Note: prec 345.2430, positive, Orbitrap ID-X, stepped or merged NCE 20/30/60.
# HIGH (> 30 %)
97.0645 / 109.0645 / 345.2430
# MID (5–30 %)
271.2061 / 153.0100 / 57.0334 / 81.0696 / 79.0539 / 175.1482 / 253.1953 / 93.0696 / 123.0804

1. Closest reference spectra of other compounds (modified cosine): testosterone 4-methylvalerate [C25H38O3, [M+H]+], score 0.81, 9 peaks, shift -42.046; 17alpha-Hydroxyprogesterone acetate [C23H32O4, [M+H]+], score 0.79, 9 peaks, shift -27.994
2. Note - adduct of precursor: [M+H]+
3. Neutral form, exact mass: 344.2351
4. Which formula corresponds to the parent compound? C22H32O3
5. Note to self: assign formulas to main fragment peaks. 271.2061 C19H27O+, 109.0645 C7H9O+, 97.0645 C6H9O+
6. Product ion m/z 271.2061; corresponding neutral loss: C3H6O2
7. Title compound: testosterone propionate
8. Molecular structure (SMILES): CCC(=O)OC1CCC2C3CCC4=CC(=O)CCC4(C)C3CCC12C
